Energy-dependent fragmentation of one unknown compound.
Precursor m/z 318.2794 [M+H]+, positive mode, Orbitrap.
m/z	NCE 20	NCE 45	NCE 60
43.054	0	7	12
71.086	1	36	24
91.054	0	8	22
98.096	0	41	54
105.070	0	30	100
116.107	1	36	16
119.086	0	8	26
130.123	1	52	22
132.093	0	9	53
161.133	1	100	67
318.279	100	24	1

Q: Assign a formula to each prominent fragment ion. 161.133 C12H17+, 132.093 C10H12+, 130.123 C7H16NO+, 119.086 C9H11+, 116.107 C6H14NO+, 98.096 C6H12N+, 91.054 C7H7+, 71.086 C5H11+
Empirical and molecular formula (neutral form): C21H35NO
Class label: Benzene and substituted derivatives / Phenylpropanes
In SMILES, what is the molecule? CCC(C)(C)c1ccc(CC(C)CN2CC(C)OC(C)C2)cc1
Proper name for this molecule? Amorolfine
